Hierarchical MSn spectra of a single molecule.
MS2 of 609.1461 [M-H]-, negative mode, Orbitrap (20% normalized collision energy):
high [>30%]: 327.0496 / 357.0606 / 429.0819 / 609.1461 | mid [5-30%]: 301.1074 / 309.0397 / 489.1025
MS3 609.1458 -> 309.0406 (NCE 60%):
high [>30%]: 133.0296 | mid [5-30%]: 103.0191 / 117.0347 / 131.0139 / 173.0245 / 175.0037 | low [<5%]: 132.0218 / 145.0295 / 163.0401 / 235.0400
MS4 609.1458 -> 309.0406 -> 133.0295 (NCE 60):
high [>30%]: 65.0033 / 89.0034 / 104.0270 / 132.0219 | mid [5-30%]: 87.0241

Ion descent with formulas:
C27H29O16- -(C10H20O10)-> C17H9O6- -(C9H4O4)-> C8H5O2-
- Predicted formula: C27H30O16
- NPClassifier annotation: Shikimates and Phenylpropanoids / Flavonoids
- Canonical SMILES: O=c1cc(-c2ccc(O)c(O)c2)oc2c(C3OC(CO)C(O)C(O)C3OC3OC(CO)C(O)C(O)C3O)c(O)cc(O)c12
- Record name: 2''-O-beta-L-galactopyranosylorientin
